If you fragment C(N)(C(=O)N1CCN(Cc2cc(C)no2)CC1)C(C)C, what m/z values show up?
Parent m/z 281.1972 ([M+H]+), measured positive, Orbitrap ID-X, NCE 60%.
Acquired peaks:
mass/charge,INTENSITY
42.034,3
44.049,8
55.054,54
56.049,12
57.057,6
68.049,9
70.065,11
72.080,100
84.068,2
85.076,19
86.084,5
87.091,3
96.044,38
99.091,57
182.129,6
